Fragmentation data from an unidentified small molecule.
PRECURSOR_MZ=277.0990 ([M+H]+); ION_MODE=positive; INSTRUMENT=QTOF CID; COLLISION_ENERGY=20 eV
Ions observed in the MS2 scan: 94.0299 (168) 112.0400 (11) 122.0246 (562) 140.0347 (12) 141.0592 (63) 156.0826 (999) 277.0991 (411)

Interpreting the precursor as [M+H]+ gives M = 277.0990 - 1.0073, i.e. 276.0917 Da.
The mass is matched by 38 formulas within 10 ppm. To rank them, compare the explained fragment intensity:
C11H14F2N2O4 -1.6 ppm, 100%
C14H13FN2O3 +2.5 ppm, 100%
C7H10F2N8O2 +8.1 ppm, 100%
Product-ion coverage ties C14H13FN2O3 with C11H14F2N2O4; formula assigned as C14H13FN2O3 (+2.5 ppm, RDBE 9).
Identify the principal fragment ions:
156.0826 C8H11FNO+, loss of C6H3NO2
141.0592 C7H8FNO+, loss of C7H6NO2
Record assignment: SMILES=COc1ccc(N(C)C(=O)c2ncccc2O)cc1F; formula=C14H13FN2O3
